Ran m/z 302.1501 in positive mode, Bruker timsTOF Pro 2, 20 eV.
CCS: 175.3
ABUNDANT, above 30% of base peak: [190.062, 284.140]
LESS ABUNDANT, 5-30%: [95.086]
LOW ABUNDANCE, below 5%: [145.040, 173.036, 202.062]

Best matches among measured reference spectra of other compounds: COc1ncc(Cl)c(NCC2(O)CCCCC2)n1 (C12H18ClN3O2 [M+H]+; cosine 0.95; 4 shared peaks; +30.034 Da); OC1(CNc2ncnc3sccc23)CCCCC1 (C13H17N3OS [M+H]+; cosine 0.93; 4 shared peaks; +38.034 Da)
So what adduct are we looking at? [M+H]+
MONOISOTOPIC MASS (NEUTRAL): 301.1426
State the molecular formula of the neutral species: C16H19N3O3
Give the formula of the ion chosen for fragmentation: C16H20N3O3+
Any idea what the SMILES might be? O=C(NCC1(O)CCCCC1)c1nc2ccccc2c(=O)[nH]1
